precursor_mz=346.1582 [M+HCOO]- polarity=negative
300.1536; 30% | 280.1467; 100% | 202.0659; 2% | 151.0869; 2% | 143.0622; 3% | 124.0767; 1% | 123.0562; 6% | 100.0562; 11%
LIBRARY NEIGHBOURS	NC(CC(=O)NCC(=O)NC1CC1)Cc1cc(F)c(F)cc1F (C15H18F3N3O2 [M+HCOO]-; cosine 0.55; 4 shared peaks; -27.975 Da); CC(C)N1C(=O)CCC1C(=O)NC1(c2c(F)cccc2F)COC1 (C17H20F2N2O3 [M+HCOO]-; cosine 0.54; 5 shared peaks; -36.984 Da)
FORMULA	C14H21F2N3O2
FRAGMENTS	300.1536 C14H20F2N3O2-; 280.1467 C14H19FN3O2-; 143.0622 C6H8FN2O-; 123.0562 C6H7N2O-; 100.0562 C5H7FN-
SMILES	CCc1noc(CC)c1CNC(=O)N1CCCC1C(F)F
INSTRUMENT	Bruker timsTOF Pro 2
COLLISION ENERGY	20/40/60 eV combined
CCS	179.8
